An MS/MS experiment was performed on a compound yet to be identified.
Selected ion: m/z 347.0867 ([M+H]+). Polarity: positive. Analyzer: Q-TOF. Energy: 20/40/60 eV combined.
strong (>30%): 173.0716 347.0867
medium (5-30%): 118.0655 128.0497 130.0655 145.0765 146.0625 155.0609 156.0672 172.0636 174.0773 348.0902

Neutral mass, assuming [M+H]+: 347.0867 - 1.0073 = 346.0794 Da.
Accurate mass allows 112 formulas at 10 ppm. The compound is C17H15FN2O3S (+2.0 ppm, 11 rings plus double bonds).
Fragment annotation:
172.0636 C10H8N2O+, loss of C7H8FO2S
155.0609 C10H7N2+, loss of C7H9FO3S
145.0765 C9H9N2+, loss of C8H7FO3S
130.0655 C9H8N+, loss of C8H8FNO3S
128.0497 C9H6N+, loss of C8H10FNO3S
118.0655 C8H8N+, loss of C9H8FNO3S
Assign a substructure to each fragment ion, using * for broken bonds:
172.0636 *NCc1cc(=O)[nH]c2ccccc12
Final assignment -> 2-fluoro-4-methyl-N-[(2-oxo-1,2-dihydroquinolin-4-yl)methyl]benzene-1-sulfonamide, C17H15FN2O3S, Cc1ccc(S(=O)(=O)NCc2cc(=O)[nH]c3ccccc23)c(F)c1
